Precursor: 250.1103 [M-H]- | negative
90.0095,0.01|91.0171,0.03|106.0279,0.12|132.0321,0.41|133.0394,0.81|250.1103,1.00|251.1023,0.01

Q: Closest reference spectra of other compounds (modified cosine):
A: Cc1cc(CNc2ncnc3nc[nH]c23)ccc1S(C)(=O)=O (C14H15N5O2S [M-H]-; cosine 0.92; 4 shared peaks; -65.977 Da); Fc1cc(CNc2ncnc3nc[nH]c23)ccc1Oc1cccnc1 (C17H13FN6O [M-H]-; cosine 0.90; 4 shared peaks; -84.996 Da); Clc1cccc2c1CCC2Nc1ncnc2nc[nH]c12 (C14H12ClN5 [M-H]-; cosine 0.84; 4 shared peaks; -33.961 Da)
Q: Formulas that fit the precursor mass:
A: C11H22FNS2 (-0.8 ppm), C14H13N5 (+1.9 ppm), C13H18ClN3 (-5.4 ppm), C10H21NO4S (-6.2 ppm), C9H19FN3O2P (-9.2 ppm); 11 CHNOPSFCl formulas within 10 ppm
Q: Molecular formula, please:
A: C14H13N5
Q: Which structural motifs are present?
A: benzene ring; imidazole; pyrimidine
Q: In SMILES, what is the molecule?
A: c1ccc2c(c1)CCC2Nc1ncnc2nc[nH]c12
Q: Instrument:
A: Bruker timsTOF Pro 2
Q: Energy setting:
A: stepped 20/40/60 eV
Q: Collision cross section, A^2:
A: 169.6
